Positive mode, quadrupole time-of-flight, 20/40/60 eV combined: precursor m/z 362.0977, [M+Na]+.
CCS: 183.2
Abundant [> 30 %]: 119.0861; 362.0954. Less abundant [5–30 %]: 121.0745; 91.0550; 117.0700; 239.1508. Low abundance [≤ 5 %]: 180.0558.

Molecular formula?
C15H21N3O2S2
Main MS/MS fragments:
119.0861 C9H11+; 117.0700 C9H9+; 91.0550 C7H7+
Motif-indicating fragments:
91.0550 = benzyl/tropylium
Groups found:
sulfone, benzene ring
Which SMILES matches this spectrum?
Cc1cccc(C)c1CS(=O)(=O)c1nnc(NCC(C)C)s1
